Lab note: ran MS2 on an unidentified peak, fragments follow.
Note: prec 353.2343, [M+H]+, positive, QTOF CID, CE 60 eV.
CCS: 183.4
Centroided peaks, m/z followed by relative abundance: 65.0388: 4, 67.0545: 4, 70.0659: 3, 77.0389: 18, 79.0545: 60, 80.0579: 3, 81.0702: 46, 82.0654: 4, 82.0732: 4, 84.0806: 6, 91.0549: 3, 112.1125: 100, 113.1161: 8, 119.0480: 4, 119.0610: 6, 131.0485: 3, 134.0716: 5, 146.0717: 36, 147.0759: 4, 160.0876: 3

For [M+H]+ the neutral molecule weighs 353.2343 - 1.0073 = 352.2270.
Accurate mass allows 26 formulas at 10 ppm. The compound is C21H28N4O (+2.0 ppm, 10 rings plus double bonds).
Here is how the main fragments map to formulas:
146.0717 C8H8N3+, loss of C13H21NO
119.0610 C7H7N2+, loss of C14H22N2O
112.1125 C7H14N+, loss of C14H15N3O
84.0806 C5H10N+, loss of C16H19N3O; tetrahydropyridinium (piperidine type)
81.0702 C6H9+, loss of C15H20N4O
79.0545 C6H7+, loss of C15H22N4O
77.0389 C6H5+, loss of C15H24N4O
Possible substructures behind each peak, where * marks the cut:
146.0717 *CN(C)c1ccc(C#N)nc1
119.0610 *CN(C)c1ccc(*)nc1
112.1125 *CCC1CCN(*)CC1
84.0806 *C1CCN(*)CC1
Assigned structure CN(CCC1CCN(C(=O)C2CC2C2CC2)CC1)c1ccc(C#N)nc1; molecular formula C21H28N4O.
